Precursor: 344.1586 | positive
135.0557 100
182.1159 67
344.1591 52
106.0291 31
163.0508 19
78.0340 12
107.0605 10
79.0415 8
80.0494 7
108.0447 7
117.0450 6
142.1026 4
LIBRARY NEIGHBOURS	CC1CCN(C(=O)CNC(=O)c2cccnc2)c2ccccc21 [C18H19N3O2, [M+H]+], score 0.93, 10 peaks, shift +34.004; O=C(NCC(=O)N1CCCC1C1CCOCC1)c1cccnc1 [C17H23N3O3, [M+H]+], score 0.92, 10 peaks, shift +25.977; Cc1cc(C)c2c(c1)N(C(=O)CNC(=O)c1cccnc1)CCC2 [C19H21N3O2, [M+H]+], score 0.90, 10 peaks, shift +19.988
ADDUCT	[M+H]+
FORMULA	C16H20F3N3O2
PRECURSOR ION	C16H21F3N3O2+
FRAGMENTS	182.1159 C8H15F3N+, 163.0508 C8H7N2O2+, 135.0557 C7H7N2O+, 107.0605 C6H7N2+, 106.0291 C6H4NO+, 80.0494 C5H6N+, 79.0415 C5H5N+, 78.0340 C5H4N+
SMILES	CC1(C)CN(C(=O)CNC(=O)c2cccnc2)CCC1C(F)(F)F
INSTRUMENT	Bruker timsTOF Pro 2
COLLISION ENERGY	20/40/60 eV combined
CCS	189.1
